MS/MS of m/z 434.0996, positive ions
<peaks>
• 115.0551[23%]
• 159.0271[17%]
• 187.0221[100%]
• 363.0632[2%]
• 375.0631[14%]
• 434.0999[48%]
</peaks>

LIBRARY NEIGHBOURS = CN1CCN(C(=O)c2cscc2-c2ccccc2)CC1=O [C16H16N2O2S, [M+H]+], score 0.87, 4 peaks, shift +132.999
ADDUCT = [M+H]+
NEUTRAL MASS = 433.0919
FORMULA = C23H19N3O2S2
SMILES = CC(=O)NCc1ccc(-c2csc(NC(=O)c3sccc3-c3ccccc3)n2)cc1
NAME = N-{4-[4-(acetamidomethyl)phenyl]-1,3-thiazol-2-yl}-3-phenylthiophene-2-carboxamide
INSTRUMENT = Bruker timsTOF Pro 2
COLLISION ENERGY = 20/40/60 eV combined
CCS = 208.8
